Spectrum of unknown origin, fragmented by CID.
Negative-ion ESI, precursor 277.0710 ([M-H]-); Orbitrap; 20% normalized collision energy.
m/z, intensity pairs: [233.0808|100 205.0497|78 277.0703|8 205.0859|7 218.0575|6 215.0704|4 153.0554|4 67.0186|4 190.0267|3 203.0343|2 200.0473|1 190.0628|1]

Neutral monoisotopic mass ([M-H]-): 277.0710 + 1.0073 = 278.0783 Da
Only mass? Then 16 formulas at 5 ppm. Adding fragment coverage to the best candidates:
C9H15ClN4O4 +0.3 ppm, 47%
C8H15N4O5P +1.0 ppm, 47%
C12H16F2O3S -2.0 ppm, 98%
C14H14O6 -2.7 ppm, 100%
C6H16ClFN4O5 -3.8 ppm, 94%
Taking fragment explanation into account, C14H14O6 ranks highest (-2.7 ppm; RDBE 8).
Diagnostic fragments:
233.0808 C13H13O4-, loss of carbon dioxide (CO2)
218.0575 C12H10O4-, loss of C2H3O2
215.0704 C13H11O3-, loss of CH2O3
205.0859 C12H13O3-, loss of C2O3
205.0497 C11H9O4-, loss of C3H4O2
190.0267 C10H6O4-, loss of C4H7O2
The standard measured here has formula C14H14O6 and structure COc1cc(OC)c2c(=O)cc(CCC(=O)O)oc2c1.
Which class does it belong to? Benzopyrans / 1-benzopyrans
